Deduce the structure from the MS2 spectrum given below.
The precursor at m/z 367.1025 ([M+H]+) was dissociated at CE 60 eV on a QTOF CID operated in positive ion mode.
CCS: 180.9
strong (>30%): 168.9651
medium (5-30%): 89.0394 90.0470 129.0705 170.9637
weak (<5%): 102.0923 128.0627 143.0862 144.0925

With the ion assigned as [M+H]+, the free molecule has mass 367.1025 - 1.0073 = 366.0952.
The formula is C17H23BrN2O2 (+2.5 ppm, RDBE 7).
Explained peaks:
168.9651 C7H6Br+, loss of C10H18N2O2
143.0862 C11H11+, loss of C6H13BrN2O2
Annotation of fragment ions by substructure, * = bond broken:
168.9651 *C(*)c1ccc(Br)cc1
143.0862 *c1ccc(C(*)C2CCC2)cc1
Spectrum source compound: CC1COCCN1C(=O)NC(c1ccc(Br)cc1)C1CCC1, C17H23BrN2O2.
